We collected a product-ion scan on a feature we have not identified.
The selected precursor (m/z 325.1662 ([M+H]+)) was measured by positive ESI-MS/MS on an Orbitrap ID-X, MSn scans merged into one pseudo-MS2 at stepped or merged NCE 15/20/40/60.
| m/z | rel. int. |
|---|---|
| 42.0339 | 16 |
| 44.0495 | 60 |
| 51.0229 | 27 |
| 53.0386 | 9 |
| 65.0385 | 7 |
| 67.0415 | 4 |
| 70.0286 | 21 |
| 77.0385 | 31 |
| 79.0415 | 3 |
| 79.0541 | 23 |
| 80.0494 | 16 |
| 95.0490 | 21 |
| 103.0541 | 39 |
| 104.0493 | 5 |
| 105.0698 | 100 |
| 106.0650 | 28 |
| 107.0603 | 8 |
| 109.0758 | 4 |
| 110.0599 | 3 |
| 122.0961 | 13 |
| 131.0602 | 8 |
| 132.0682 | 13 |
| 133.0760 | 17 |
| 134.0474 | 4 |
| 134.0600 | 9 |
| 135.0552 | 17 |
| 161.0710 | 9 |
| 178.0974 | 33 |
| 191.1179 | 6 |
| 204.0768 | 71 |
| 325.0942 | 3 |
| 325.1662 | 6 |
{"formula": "C18H20N4O2", "smiles": "O=C(NCCc1ccccc1)NCCn1cc(-c2ccco2)cn1"}
